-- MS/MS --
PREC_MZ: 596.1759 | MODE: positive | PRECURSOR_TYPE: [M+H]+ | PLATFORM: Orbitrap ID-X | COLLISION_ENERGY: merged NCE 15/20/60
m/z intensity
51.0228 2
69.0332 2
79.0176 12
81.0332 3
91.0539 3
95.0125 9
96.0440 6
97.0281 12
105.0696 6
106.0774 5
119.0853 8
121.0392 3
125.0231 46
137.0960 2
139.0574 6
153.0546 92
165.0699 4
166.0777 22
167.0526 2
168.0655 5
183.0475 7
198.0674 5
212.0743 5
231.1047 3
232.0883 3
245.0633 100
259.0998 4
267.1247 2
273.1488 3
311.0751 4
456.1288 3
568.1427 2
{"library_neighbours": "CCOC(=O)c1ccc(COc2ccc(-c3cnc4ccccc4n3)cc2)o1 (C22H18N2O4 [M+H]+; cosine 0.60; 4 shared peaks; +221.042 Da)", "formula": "C31H33NO7S2", "class": "Benzenoids > Benzene and substituted derivatives > Biphenyls and derivatives", "smiles": "CCOC(=O)c1ccc(CN(Cc2ccc(-c3cccc(S(C)(=O)=O)c3)cc2)S(=O)(=O)c2c(C)cc(C)cc2C)o1"}
